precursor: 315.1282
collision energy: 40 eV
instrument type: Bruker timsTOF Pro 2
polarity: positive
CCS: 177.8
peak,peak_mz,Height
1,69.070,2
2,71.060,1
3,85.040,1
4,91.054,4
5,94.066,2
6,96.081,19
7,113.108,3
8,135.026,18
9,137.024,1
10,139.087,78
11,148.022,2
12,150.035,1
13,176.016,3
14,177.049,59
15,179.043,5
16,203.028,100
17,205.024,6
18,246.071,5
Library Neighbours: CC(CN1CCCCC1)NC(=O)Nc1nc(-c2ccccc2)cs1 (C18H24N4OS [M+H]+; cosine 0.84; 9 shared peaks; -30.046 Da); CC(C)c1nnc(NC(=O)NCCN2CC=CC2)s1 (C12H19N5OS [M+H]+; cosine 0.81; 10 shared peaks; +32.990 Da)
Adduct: [M+H]+
Neutral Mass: 314.1201
Formula: C16H18N4OS
Fragments: 246.071 C12H12N3OS+, 203.028 C10H7N2OS+, 177.049 C9H9N2S+, 139.087 C7H11N2O+, 96.081 C6H10N+
Smiles: O=C(NCCN1CC=CC1)Nc1ncc(-c2ccccc2)s1
